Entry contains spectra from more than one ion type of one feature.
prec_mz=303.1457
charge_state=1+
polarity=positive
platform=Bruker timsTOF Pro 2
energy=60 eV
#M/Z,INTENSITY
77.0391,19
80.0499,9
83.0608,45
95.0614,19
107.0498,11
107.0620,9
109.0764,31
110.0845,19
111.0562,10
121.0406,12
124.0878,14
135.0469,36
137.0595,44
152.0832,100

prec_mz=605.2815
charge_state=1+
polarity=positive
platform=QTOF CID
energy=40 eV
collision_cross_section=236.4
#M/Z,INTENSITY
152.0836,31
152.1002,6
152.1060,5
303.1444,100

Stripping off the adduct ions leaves 302.1384 from 303.1457 as [M+H]+; 302.1371 from 605.2815 as [2M+H]+.
Question: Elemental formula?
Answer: C15H18N4O3
Question: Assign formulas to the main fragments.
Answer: from the [M+H]+ precursor, 152.0832 C7H10N3O+, 137.0595 C8H9O2+, 135.0469 C8H7O2+, 109.0764 C6H9N2+, 95.0614 C5H7N2+
Question: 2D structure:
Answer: Cc1nn(C)c(C)c1NC(=O)NCc1cccc(C(=O)O)c1
Question: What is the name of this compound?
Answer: 3-({[(1,3,5-trimethyl-1H-pyrazol-4-yl)carbamoyl]amino}methyl)benzoic acid
